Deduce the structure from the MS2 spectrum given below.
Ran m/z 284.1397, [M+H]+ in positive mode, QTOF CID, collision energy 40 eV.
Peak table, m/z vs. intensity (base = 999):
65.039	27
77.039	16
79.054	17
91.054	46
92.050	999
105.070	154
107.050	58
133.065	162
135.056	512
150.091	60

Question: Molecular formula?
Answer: C16H17N3O2
Question: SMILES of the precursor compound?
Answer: O=C(NCc1ccccn1)N1CCOc2ccccc2C1
Question: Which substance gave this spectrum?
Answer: N-[(pyridin-2-yl)methyl]-2,3,4,5-tetrahydro-1,4-benzoxazepine-4-carboxamide
